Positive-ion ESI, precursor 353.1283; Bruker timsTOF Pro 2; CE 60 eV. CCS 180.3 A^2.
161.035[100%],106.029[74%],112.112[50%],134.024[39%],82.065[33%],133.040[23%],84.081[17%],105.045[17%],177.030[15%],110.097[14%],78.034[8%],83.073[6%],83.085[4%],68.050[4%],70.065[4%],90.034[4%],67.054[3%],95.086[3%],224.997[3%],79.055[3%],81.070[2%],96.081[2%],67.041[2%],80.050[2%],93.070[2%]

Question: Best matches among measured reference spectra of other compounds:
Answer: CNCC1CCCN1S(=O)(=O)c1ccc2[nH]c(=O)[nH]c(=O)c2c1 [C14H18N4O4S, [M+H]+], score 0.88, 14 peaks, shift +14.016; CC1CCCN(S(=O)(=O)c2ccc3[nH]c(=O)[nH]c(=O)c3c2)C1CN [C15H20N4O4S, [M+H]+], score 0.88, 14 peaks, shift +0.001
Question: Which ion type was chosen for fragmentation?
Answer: [M+H]+
Question: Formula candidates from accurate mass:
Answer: C15H26ClO5P (+1.1 ppm), C15H20N4O4S (+1.4 ppm), C9H23Cl2FN6O3 (+5.0 ppm), C21H21O3P (-5.1 ppm), C13H19F3N4O2S (+8.4 ppm); 88 CHNOPSFCl formulas within 10 ppm
Question: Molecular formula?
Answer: C15H20N4O4S
Question: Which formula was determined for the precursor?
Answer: C15H21N4O4S+
Question: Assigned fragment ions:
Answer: 161.035 C8H5N2O2+; 133.040 C7H5N2O+; 112.112 C7H14N+; 110.097 C7H12N+; 84.081 C5H10N+; 83.085 C6H11+; 83.073 C5H9N+; 82.065 C5H8N+
Question: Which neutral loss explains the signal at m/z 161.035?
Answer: C7H16N2O2S
Question: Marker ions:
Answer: 84.081 = tetrahydropyridinium (piperidine type)
Question: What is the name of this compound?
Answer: 2,4-dioxo-N-[2-(piperidin-3-yl)ethyl]-1,2,3,4-tetrahydroquinazoline-6-sulfonamide
Question: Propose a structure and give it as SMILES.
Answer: O=c1[nH]c(=O)c2cc(S(=O)(=O)NCCC3CCCNC3)ccc2[nH]1
